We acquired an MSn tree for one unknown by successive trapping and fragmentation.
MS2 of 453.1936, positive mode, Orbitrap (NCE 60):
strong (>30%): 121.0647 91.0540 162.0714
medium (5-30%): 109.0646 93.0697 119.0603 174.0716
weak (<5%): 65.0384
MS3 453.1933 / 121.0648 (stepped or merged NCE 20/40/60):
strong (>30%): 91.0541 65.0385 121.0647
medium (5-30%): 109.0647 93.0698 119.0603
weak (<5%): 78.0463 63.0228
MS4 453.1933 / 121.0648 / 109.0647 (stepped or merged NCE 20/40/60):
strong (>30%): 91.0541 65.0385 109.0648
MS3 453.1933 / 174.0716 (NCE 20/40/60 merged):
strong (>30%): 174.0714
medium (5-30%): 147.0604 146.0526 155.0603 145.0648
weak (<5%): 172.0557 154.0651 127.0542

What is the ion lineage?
C24H26FN4O4+, minus C16H17FN4O3 gives C8H9O+, minus C gives C7H9O+
Question: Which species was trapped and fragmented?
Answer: [M+H]+
Question: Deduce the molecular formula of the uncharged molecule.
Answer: C24H25FN4O4
Question: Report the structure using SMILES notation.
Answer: COc1ccccc1CN1C(=O)NC(CCC(=O)NCCc2c[nH]c3ccc(F)cc23)C1=O
